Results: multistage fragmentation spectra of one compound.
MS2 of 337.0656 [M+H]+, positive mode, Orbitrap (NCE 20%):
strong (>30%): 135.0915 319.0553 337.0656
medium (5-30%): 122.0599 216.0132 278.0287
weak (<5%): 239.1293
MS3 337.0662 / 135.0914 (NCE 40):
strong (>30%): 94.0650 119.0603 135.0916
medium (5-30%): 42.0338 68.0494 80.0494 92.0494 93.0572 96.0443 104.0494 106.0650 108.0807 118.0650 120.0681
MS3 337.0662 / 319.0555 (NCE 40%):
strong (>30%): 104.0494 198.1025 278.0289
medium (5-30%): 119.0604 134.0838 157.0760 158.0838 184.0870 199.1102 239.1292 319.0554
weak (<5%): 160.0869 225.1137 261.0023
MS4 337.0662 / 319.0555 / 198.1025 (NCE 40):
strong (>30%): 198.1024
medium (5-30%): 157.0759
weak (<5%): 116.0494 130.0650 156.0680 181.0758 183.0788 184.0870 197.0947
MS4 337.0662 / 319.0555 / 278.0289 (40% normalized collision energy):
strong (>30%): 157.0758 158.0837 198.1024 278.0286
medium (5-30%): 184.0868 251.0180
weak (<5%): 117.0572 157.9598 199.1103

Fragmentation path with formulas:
C14H18BrN4O+, minus C6H7BrN2O gives C8H11N2+
C14H18BrN4O+, minus H2O gives C14H16BrN4+, minus C2H3N gives C12H13BrN3+
Q: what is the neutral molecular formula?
C14H17BrN4O
Can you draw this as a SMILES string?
Cc1nc(C)c(Br)c(N(C)CC(O)c2cccnc2)n1
